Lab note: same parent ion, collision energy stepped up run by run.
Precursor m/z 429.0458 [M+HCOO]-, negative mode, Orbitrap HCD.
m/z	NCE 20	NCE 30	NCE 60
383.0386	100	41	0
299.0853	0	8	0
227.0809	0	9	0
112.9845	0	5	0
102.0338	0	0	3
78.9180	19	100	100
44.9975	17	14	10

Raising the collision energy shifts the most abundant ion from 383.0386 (C19H16BrN2O2-) to 78.9180 (Br-).
1. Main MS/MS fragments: 383.0386 C19H16BrN2O2-, 78.9180 Br-
2. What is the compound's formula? C19H17BrN2O2
3. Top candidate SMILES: O=C(Nc1cc2c3c(c1)CCC(=O)N3CCC2)c1ccccc1Br
